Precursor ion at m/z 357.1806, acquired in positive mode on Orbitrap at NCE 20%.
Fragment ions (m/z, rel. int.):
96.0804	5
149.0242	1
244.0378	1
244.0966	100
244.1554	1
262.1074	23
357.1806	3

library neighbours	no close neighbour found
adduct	[M+H]+
neutral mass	356.1736
candidate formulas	C20H24N2O4 (-0.8 ppm), C15H24F4N2O3 (+2.9 ppm), C17H25FN2O5 (-4.0 ppm), C13H21F5N6 (-4.1 ppm), C20H27ClF2O (+4.1 ppm); 29 CHNOPSFCl formulas within 5 ppm
formula	C20H24N2O4
rdbe	10
groups	amide, imide, benzene ring
smiles	O=C1CCCCCN1C(=O)c1cccc(C(=O)N2CCCCCC2=O)c1
